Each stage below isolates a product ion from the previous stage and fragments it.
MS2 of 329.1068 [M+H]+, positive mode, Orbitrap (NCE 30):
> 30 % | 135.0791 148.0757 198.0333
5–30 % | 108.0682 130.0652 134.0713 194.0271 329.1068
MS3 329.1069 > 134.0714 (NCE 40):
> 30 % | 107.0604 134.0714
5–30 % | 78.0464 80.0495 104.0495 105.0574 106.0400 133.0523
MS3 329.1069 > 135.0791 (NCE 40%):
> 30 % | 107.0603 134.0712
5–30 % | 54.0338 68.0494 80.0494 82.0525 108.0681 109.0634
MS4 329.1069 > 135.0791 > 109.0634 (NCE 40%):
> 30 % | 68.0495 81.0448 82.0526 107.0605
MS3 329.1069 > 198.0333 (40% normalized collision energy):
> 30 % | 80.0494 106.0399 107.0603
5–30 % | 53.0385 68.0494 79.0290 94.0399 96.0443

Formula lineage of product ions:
C16H17N4O2S+ -(C9H9NO2S)-> C7H8N3+
C16H17N4O2S+ -(C9H8NO2S)-> C7H9N3+ -(C2H2)-> C5H7N3+
C16H17N4O2S+ -(C9H9N)-> C7H8N3O2S+
Assigned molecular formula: C16H16N4O2S. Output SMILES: c1(C2CC2)ncc(NS(=O)(=O)c2cccc3ccn(C)c23)cn1.
